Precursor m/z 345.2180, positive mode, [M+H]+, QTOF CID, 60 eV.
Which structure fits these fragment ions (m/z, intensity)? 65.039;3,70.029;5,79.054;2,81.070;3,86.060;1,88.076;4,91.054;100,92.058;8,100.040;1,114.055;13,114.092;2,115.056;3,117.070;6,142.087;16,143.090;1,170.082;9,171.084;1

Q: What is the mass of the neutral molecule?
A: 344.2100
Q: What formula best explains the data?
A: C20H28N2O3
Q: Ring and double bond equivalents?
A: 8
Q: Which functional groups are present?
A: amide, benzene ring, morpholine
Q: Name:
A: N-[cyclopentyl(phenyl)methyl]-4-(morpholin-4-yl)-4-oxobutanamide
Q: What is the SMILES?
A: O=C(CCC(=O)N1CCOCC1)NC(c1ccccc1)C1CCCC1
